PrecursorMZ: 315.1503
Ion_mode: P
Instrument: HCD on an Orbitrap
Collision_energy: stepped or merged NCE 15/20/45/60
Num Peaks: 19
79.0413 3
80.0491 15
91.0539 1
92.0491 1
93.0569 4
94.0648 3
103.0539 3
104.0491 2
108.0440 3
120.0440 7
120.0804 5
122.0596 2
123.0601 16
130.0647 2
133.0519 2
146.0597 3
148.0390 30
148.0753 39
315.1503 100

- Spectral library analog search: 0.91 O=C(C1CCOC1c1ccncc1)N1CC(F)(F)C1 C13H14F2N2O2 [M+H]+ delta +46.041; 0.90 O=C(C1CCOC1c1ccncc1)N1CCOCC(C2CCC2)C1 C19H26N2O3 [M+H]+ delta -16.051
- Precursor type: [M+H]+
- exact_mass_neutral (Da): 314.1431
- Candidate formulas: C18H19FN2O2 (-0.1 ppm), C9H21F2N6O2P (-0.5 ppm), C9H22N4O8 (-2.4 ppm); 20 CHNOPSFCl formulas within 5 ppm
- Identify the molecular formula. C18H19FN2O2
- Best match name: rac-(2R,3R)-N-[(3-fluoro-4-methylphenyl)methyl]-2-(pyridin-4-yl)oxolane-3-carboxamide
- Structure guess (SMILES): Cc1ccc(CNC(=O)C2CCOC2c2ccncc2)cc1F
